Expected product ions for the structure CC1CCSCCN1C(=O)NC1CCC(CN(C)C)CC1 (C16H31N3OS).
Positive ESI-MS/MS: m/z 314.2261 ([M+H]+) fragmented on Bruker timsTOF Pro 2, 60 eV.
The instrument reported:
67.054	30
76.022	78
87.026	47
93.070	19
95.086	100
104.017	85
115.058	52
132.084	41
Ion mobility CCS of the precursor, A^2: 190.0
